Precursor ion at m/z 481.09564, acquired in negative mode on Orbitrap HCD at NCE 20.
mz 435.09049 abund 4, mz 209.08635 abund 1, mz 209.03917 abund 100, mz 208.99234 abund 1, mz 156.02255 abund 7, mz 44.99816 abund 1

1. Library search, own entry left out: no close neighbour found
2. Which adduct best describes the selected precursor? [M+HCOO]-
3. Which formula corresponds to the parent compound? C19H21ClN4O4S
4. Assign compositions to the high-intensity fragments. 435.09049 C19H20ClN4O4S-; 209.03917 C9H9N2O2S-; 156.02255 C7H7ClNO-
5. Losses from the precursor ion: CH2O2 (formic acid from the adduct) to 435.09049
6. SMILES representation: COc1ccc(Cl)cc1NC(=O)NCCN1c2ccccc2N(C2CC2)S1(=O)=O
